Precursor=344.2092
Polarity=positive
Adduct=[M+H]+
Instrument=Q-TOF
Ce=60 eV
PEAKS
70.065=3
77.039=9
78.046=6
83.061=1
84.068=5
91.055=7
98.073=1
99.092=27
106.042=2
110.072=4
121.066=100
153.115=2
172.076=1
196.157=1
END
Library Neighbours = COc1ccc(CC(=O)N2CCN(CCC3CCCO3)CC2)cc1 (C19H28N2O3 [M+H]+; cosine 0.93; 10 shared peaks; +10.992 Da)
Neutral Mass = 343.2008
Formula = C18H25N5O2
Smiles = n1[nH]c(CC)nc1CN1CCN(C(=O)Cc2ccc(OC)cc2)CC1
